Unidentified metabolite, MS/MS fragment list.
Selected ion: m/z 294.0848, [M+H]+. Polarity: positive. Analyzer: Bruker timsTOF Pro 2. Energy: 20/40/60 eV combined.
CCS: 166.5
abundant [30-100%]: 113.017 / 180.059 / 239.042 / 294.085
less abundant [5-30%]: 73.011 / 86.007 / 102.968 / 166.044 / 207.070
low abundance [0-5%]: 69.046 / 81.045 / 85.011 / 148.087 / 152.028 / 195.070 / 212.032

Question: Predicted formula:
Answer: C12H15N5S2
Question: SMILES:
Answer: C=CCn1c(Sc2nc(CC)ns2)nnc1C1CC1
